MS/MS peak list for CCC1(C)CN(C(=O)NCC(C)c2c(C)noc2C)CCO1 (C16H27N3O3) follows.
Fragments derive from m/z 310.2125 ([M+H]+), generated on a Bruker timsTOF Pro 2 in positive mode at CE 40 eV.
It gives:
74.0607 52 C3H8NO+
85.0890 43 C5H11N+
96.0810 151 C6H10N+
112.1124 102 C7H14N+
130.1231 999 C7H16NO+
138.0915 132 C8H12NO+
155.1185 71 C8H15N2O+
181.0977 128 C9H13N2O2+
CCS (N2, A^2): 173.4
